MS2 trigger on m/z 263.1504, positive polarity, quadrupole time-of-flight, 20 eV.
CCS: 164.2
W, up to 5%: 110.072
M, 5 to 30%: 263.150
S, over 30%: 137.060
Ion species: [M+H]+
What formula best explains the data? C13H18N4O2
Which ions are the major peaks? 137.060 C8H9O2+
Product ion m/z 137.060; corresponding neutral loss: C5H10N4
Structural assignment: c1(C)c(C)oc(C)c1C(=O)NCc1nncn1CC
